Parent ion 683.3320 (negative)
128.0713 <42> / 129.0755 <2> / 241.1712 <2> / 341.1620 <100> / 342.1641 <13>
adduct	[2M-H]-
neutral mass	342.1692
formula	C18H22N4O3
groups	carboxylic acid, amide, benzene ring, piperidine
smiles	Cc1ccc(-n2nnc(CC(=O)N3CCCCC3C(=O)O)c2C)cc1
instrument	Bruker timsTOF Pro 2
collision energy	40 eV
ccs	251.4
